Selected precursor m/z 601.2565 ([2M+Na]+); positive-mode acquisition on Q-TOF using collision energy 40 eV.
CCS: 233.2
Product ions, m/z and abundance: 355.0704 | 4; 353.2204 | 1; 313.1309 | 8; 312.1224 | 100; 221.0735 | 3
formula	C14H16FN5O
smiles	O=C(NCc1nc(-c2ccc(F)cc2)n[nH]1)N1CCCC1
